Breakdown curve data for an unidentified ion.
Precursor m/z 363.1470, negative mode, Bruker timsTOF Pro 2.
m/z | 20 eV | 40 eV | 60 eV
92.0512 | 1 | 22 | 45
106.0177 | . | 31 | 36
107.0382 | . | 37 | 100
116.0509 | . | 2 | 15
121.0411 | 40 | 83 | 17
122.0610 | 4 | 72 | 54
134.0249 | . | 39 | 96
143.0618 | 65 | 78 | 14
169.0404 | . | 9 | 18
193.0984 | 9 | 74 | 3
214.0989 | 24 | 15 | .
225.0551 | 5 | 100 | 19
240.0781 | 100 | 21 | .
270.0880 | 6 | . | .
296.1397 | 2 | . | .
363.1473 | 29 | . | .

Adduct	[M-H]-
Fragments	240.0781 C13H10N3O2-; 214.0989 C12H12N3O-; 193.0984 C10H13N2O2-; 169.0404 C10H5N2O-; 143.0618 C9H7N2-; 134.0249 C7H4NO2-; 122.0610 C7H8NO-; 121.0411 C6H5N2O-
Formula	C20H20N4O3
Smiles	COc1cccc(NC(=O)CN(C)C(=O)c2cnn(-c3ccccc3)c2)c1
